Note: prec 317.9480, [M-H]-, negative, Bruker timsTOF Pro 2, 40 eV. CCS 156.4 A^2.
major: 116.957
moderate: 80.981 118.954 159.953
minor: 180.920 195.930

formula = C8H8ClF2NO4S2
name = 2-(5-chlorothiophene-2-sulfonamido)-4,4-difluorobutanoic acid
smiles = O=S(=O)(NC(CC(F)F)C(=O)O)c1ccc(Cl)s1
